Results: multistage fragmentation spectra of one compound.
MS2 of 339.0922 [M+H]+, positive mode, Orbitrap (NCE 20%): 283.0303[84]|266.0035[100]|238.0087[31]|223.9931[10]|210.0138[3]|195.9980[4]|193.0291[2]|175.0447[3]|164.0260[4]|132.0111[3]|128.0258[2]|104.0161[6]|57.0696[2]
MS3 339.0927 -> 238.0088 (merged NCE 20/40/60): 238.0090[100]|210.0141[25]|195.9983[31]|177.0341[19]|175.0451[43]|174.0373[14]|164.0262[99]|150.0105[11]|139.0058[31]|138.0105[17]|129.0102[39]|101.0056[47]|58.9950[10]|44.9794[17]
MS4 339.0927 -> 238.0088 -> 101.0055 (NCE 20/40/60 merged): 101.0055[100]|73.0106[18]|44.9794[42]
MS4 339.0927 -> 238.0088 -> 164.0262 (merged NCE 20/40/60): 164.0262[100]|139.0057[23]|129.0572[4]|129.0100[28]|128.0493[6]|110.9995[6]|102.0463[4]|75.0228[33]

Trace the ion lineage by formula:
C16H20ClN2O2S+ -(C5H11NO)-> C11H9ClNOS+ -(C2H2OS)-> C9H7ClN+
- What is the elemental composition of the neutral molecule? C16H19ClN2O2S
- Connectivity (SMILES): CC(C)(C)NC(=O)CSCc1cc(-c2ccc(Cl)cc2)no1
